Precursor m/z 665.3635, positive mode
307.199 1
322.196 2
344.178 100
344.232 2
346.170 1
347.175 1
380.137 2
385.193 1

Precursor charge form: [2M+Na]+. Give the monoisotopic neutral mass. 321.1875. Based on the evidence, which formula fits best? C17H27N3OS. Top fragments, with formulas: 344.178 C17H27N3NaOS+. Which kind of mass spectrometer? Bruker timsTOF Pro 2. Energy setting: 20 eV. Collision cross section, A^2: 252.8.
